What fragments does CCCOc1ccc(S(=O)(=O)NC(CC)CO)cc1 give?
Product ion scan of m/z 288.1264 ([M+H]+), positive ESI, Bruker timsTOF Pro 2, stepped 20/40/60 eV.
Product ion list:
65.0389:8 C5H5+
72.0810:32 C4H10N+
81.0341:7
91.0547:10 C7H7+
93.0335:37 C6H5O+
109.0289:37
135.0813:25 C9H11O+
156.9958:26 C6H5O3S+
199.0431:100 C9H11O3S+
201.0395:9
216.0694:10 C9H14NO3S+
CCS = 167.0
